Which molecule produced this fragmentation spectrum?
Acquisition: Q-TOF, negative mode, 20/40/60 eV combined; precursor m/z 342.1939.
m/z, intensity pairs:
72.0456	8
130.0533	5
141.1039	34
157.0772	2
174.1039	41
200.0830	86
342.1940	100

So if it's [M-H]-, the molecule itself is 342.1939 + 1.0073 = 343.2012 Da.
Formula: C18H25N5O2, +1.0 ppm, RDBE 9 (one of 28 candidates at 10 ppm).
Main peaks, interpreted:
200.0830 C11H10N3O-, loss of C7H14N2O
174.1039 C10H12N3-, loss of C8H12N2O2
141.1039 C7H13N2O-, loss of C11H11N3O
130.0533 C8H6N2-, loss of C10H18N3O2
72.0456 C3H6NO-, loss of C15H18N4O
Fragment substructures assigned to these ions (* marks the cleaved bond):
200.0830 *C(=O)NCCCc1nc2ccccc2[nH]1
174.1039 *NCCCc1nc2ccccc2[nH]1
141.1039 *N1CCCC(C(=O)NC)C1
130.0533 *Cc1nc2ccccc2[nH]1
Assigned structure CNC(=O)C1CCCN(C(=O)NCCCc2nc3ccccc3[nH]2)C1; molecular formula C18H25N5O2.
